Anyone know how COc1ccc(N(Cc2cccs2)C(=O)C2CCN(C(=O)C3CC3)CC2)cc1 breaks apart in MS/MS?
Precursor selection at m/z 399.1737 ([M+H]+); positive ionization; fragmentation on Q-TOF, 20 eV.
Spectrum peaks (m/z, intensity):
97.0107 100 "C5H5S+" / 301.1548 20 "C17H21N2O3+" / 399.1736 17 "C22H27N2O3S+" / 180.1025 12 "C10H14NO2+" / 99.0064 5 / 112.0760 4 "C6H10NO+" / 233.1288 4 "C13H17N2O2+" / 216.1032 3 "C13H14NO2+"
